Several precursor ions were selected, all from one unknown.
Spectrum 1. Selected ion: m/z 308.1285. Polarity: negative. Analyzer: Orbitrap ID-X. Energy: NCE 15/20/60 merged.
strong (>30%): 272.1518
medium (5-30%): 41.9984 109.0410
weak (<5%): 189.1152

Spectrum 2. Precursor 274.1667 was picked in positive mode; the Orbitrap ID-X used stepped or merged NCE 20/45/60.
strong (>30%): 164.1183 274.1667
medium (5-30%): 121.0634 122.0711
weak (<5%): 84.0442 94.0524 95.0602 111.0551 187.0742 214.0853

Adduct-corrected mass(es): 273.1591 from 308.1285 as [M+Cl]-, 273.1594 from 274.1667 as [M+H]+.
{"formula": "C14H19N5O", "fragments": "from the [M+Cl]- precursor, 272.1518 C14H18N5O-, 109.0410 C5H5N2O-, 41.9984 CNO-", "smiles": "c1(C)cc(=O)[nH]c(CNc2cc(CC(C)C)ncn2)n1"}
